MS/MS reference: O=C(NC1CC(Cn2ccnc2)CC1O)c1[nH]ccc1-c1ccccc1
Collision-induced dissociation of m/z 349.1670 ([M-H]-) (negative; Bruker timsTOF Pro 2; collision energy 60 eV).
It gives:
167.0605 (8) C11H7N2- / 142.0663 (100) C10H8N- / 115.0551 (8) / 67.0304 (7) C3H3N2-
CCS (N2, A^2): 194.3
